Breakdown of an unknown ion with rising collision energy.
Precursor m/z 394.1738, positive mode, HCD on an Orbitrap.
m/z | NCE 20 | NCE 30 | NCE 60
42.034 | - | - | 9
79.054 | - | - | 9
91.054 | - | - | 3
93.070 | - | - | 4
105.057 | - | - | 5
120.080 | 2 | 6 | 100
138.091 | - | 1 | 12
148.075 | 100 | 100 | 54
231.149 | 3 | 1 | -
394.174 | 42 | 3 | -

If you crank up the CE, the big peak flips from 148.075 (C9H10NO+) to 120.080 (C8H10N+).
Adduct: [M+H]+
Fragments: 148.075 C9H10NO+, 120.080 C8H10N+
Formula: C20H22F3N3O2
Smiles: CN(C)c1cccc(C(=O)N2CCC(COc3cccc(C(F)(F)F)n3)C2)c1
